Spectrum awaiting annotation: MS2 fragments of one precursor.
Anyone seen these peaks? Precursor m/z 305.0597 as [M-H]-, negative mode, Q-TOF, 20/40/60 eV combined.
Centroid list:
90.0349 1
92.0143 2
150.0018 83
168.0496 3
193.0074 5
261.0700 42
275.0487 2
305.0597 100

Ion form [M-H]-; neutral M computed as 305.0597 + 1.0073 = 306.0670.
Formula: C14H14N2O4S, -1.5 ppm, RDBE 9 (one of 70 candidates at 10 ppm).
Assigned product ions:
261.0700 C13H13N2O2S-, loss of carbon dioxide (CO2)
193.0074 C8H5N2O2S-, loss of C6H8O2
150.0018 C7H4NOS-, loss of C7H9NO3
Substructures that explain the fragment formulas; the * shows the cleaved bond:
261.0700 *C1(C)CCN(C(=O)c2csc(-c3ccoc3)n2)C1
193.0074 *N(*)C(=O)c1csc(-c2ccoc2)n1
150.0018 *c1csc(-c2ccoc2)n1
Assigned: 1-[2-(furan-3-yl)-1,3-thiazole-4-carbonyl]-3-methylpyrrolidine-3-carboxylic acid / C14H14N2O4S / CC1(C(=O)O)CCN(C(=O)c2csc(-c3ccoc3)n2)C1
